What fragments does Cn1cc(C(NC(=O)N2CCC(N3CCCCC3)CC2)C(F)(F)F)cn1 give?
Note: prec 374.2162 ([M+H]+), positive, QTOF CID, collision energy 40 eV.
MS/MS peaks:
big peaks, >30%: 167.1188 [C9H15N2O+] 163.0487 [C6H6F3N2+] 124.1130 [C8H14N+] 84.0818 [C5H10N+] | mid-size peaks, 5-30%: 374.2175 [C17H27F3N5O+] 206.0548 [C7H7F3N3O+] 195.1501 [C11H19N2O+] 169.1706 [C10H21N2+] 113.0519 110.0614 [C6H8NO+] 98.0974 [C6H12N+] 86.0974 [C5H12N+] 83.0614 [C4H7N2+] | small peaks, <5%: 289.1281 [C12H16F3N4O+] 150.1288 112.0768 [C6H10NO+]
CCS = 183.8
